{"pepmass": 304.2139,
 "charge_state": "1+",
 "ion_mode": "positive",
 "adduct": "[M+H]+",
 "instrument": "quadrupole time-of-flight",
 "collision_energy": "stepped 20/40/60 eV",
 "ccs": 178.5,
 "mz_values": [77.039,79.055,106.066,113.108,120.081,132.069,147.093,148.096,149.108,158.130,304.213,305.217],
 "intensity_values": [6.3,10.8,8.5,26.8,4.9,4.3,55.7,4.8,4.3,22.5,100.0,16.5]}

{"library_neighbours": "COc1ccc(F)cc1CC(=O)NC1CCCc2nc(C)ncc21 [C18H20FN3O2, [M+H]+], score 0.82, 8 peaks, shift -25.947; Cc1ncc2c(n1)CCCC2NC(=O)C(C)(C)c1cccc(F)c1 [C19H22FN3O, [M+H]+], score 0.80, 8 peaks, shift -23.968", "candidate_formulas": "C16H25N5O (+2.4 ppm), C14H30N3O2P (-3.1 ppm), C11H25F4N5 (+6.6 ppm), C13H29N5OS (-8.8 ppm); 8 CHNOPSFCl formulas within 10 ppm", "formula": "C16H25N5O", "precursor_ion": "C16H26N5O+", "smiles": "Cc1ncc2c(n1)CCCC2NC(=O)CN1CCN(C)CC1", "name": "N-(2-methyl-5,6,7,8-tetrahydroquinazolin-5-yl)-2-(4-methylpiperazin-1-yl)acetamide"}
